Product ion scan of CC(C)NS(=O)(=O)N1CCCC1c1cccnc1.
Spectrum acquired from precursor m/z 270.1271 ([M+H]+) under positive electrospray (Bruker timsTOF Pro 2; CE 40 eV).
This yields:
30-100%: 80.051 105.046 119.063 120.070 147.093 149.108
5-30%: 79.042 93.058 106.066 117.058 118.066 130.066 132.082
0-5%: 70.066 134.028 145.077 149.039 228.081 270.128
CCS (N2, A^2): 162.0
